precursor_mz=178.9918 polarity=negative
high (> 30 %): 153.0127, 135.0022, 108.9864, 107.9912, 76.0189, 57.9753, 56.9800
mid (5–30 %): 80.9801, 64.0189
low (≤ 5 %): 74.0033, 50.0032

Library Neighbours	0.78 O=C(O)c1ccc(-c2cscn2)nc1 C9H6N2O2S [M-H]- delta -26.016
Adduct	[M-H]-
Formula	C7H4N2O2S
Fragments	135.0022 C6H3N2S-
Smiles	O=C(O)c1ccc2nsnc2c1
Instrument	Orbitrap ID-X
Collision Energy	NCE 60
